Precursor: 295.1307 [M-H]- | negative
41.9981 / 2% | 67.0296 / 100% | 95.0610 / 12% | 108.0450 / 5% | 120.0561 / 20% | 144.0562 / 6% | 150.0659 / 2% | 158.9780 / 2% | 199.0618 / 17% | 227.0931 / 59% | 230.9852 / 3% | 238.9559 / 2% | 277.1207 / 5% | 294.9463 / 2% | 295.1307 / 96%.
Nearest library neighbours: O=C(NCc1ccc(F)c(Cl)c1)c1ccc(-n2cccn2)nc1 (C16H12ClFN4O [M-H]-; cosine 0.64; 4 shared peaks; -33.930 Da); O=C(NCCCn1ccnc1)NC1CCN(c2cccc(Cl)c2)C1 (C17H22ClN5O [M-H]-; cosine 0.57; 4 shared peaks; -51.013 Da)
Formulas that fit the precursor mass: C11H21FN2O6 (-1.3 ppm), C15H16N6O (-2.0 ppm), C17H25ClS (+4.8 ppm); 16 CHNOPSFCl formulas within 5 ppm
Q: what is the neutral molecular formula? C15H16N6O
Fragment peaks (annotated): 227.0931 C12H11N4O-, 120.0561 C6H6N3-, 67.0296 C3H3N2-
Suggested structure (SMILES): CCc1cc(C(=O)NCc2cccnc2-n2ccnc2)n[nH]1
MS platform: Orbitrap ID-X
Which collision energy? NCE 20%
